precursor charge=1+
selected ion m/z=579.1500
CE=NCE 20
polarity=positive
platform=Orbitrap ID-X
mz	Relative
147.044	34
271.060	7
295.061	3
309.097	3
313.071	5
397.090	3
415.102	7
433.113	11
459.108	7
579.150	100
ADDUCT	[M+H]+
NEUTRAL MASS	578.1424
PRECURSOR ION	C30H27O12+
FRAGMENTS	459.108 C26H19O8+, 433.113 C21H21O10+, 415.102 C21H19O9+, 271.060 C15H11O5+, 147.044 C9H7O2+
NEUTRAL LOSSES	C9H6O2 (a coumaroyl unit) to 433.113
DIAGNOSTIC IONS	147.044 = coumaroyl acylium
FORMULA	C30H26O12
RDBE	18
CLASS	Phenylpropanoids and polyketides / Flavonoids
NP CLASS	Shikimates and Phenylpropanoids / Flavonoids
GROUPS	ester; phenol; alcohol; benzene ring
SMILES	O=C(C=Cc1ccc(O)cc1)OC1C(c2c(O)cc(O)c3c(=O)cc(-c4ccc(O)cc4)oc23)OC(CO)C(O)C1O
NAME	Vitexin 2''-O-p-coumarate
